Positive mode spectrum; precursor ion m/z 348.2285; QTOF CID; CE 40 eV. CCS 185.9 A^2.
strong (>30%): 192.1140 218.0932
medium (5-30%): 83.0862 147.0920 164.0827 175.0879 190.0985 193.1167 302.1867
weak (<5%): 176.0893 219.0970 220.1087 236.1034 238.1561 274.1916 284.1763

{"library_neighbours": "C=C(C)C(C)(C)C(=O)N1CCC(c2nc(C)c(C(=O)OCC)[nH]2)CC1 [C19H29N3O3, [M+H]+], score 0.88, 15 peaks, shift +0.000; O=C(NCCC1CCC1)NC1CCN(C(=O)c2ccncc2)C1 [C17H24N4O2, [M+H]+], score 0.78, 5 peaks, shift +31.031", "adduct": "[M+H]+", "neutral_mass": "347.2209", "formula": "C19H29N3O3", "fragments": "302.1867 C17H24N3O2+, 238.1561 C12H20N3O2+, 218.0932 C11H12N3O2+, 192.1140 C10H14N3O+, 190.0985 C10H12N3O+, 175.0879 C10H11N2O+, 147.0920 C9H11N2+, 83.0862 C6H11+", "name": "ethyl 2-[1-(2-cyclopropyl-2-methylpropanoyl)piperidin-4-yl]-4-methyl-1H-imidazole-5-carboxylate", "smiles": "CCOC(=O)c1[nH]c(C2CCN(C(=O)C(C)(C)C3CC3)CC2)nc1C"}
